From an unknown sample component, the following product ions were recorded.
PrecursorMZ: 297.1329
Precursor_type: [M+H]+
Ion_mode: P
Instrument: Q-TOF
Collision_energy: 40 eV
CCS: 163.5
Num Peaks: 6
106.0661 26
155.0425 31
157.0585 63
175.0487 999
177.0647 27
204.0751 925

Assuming [M+H]+, what neutral mass results? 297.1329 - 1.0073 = 296.1256 Da.
Note: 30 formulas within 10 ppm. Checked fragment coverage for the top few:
C9H13FN10O -0.5 ppm, 99%
C9H21FN6S2 +1.0 ppm, 99%
C11H16F4N4O -1.4 ppm, 99%
C9H21N4O5P +2.3 ppm, 99%
C14H15F3N4 +2.5 ppm, 100%
Coverage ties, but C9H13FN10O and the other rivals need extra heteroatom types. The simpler C14H15F3N4 is right (+2.5 ppm; RDBE 8).
Annotated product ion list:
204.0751 C8H9F3N3+, loss of C6H7N
175.0487 C7H6F3N2+, loss of C7H10N2
157.0585 C7H7F2N2+, loss of C7H9FN2
155.0425 C7H5F2N2+, loss of C7H11FN2
Putative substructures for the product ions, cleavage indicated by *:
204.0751 *CN1CCc2[nH]nc(C(F)(F)F)c2C1
175.0487 *CCc1[nH]nc(C(F)(F)F)c1C*
Spectrum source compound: FC(F)(F)c1n[nH]c2c1CN(CCc1ccccn1)CC2, C14H15F3N4.
